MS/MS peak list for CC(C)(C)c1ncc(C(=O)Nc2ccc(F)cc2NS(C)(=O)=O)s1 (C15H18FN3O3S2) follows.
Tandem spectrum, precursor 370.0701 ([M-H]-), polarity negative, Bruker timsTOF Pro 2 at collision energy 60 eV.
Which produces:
63.963 : 0.02; 78.987 : 0.09; 131.025 : 0.11; 140.053 : 0.02; 150.023 : 0.11; 151.031 : 1.00; 258.052 : 0.03
